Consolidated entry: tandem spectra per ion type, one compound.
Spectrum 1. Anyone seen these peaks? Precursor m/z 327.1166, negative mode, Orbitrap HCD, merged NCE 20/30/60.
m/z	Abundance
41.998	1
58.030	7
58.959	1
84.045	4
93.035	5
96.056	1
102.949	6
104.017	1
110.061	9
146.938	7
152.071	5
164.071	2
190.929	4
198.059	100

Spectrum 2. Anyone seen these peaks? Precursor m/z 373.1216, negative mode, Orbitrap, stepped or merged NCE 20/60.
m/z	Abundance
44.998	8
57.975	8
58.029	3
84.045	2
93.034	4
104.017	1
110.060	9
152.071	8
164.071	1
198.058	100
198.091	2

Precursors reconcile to 328.1239 from 327.1166 as [M-H]-, 328.1234 from 373.1216 as [M+HCOO]-.
formula	C18H20N2O2S
fragments	from the [M-H]- precursor, 198.059 C9H12NO2S-, 152.071 C8H10NO2-, 110.061 C6H8NO-, 93.035 C6H5O-, 58.030 C2H4NO-
name	3-[(1H-indol-3-ylmethyl)sulfanyl]-N-[(5-methyl-2-furyl)methyl]propanamide
smiles	Cc1ccc(CNC(=O)CCSCc2c[nH]c3ccccc23)o1
